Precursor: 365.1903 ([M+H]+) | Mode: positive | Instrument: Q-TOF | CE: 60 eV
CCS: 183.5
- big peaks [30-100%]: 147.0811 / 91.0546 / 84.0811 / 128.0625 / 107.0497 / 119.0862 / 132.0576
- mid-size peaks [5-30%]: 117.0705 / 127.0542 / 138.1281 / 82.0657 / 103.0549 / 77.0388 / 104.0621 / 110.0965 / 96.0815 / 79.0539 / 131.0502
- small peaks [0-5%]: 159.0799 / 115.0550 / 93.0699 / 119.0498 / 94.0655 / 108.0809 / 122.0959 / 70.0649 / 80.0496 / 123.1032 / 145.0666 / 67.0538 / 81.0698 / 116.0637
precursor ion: C19H29N2O3S+
fragments: 147.0811 C10H11O+, 91.0546 C7H7+, 84.0811 C5H10N+
formula: C19H28N2O3S
smiles: O=S(=O)(CCc1ccc2c(c1)CCO2)NC1CCN(CC2CC2)CC1
